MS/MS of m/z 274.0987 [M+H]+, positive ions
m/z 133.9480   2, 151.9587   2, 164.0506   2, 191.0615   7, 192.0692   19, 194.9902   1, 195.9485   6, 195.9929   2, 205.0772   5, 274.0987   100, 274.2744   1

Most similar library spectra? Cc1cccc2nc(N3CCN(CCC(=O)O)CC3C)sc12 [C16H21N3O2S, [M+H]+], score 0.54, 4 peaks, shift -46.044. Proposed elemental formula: C14H12FN3O2. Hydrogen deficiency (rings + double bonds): 10. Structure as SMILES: Cn1nccc1-c1ccc(F)cc1OCc1ccon1. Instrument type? Orbitrap ID-X. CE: NCE 20%.
